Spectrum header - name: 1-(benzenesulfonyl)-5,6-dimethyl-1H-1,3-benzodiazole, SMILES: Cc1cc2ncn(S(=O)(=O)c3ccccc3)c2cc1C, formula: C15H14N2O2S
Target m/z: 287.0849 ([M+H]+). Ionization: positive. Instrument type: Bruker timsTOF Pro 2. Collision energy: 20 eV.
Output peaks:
| mz | Abund | Ion |
| ---: | ---: | ---: |
| 77.039 | 16 | C6H5+ |
| 141.001 | 24 | C6H5O2S+ |
| 145.077 | 7 | C9H9N2+ |
| 146.084 | 86 | C9H10N2+ |
| 287.085 | 100 | C15H15N2O2S+ |
CCS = 161.7
